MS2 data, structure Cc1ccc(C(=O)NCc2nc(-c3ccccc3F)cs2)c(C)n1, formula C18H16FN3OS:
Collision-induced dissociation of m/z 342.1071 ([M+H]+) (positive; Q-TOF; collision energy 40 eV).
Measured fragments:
**big peaks (> 30 %)** 106.066 [C7H8N+] 134.061 [C8H8NO+]
**mid-size peaks (5–30 %)** 79.055 163.087 [C9H11N2O+]
**small peaks (≤ 5 %)** 77.039 152.009 180.028 [C9H7FNS+] 192.029 [C10H7FNS+]
